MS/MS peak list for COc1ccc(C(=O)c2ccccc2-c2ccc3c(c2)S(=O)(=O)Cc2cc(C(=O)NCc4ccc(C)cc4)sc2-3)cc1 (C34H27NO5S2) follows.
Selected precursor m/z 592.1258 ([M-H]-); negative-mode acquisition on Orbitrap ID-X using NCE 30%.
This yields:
206.119 5
245.056 24
381.094 18
445.056 100 C25H17O4S2-
528.162 7 C34H26NO3S-
592.124 15 C34H26NO5S2-
